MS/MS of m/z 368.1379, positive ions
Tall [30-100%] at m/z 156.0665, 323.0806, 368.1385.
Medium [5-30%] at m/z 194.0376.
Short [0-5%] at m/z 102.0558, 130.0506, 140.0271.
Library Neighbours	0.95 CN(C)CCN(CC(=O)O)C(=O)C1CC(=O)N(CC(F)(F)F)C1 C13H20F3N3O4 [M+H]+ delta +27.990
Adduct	[M+H]+
Candidate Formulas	C17H22ClN3O4 (+2.0 ppm), C15H27ClNO5P (-2.5 ppm), C16H22N3O5P (+2.5 ppm), C11H20F2N7O3P (-7.4 ppm); 89 CHNOPSFCl formulas within 10 ppm
Formula	C17H22ClN3O4
Rdbe	8
Smiles	CN(C)CCN(CC(=O)O)C(=O)C1CC(=O)N(c2ccccc2Cl)C1
Instrument	Bruker timsTOF Pro 2
Collision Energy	stepped 20/40/60 eV
Ccs	183.9
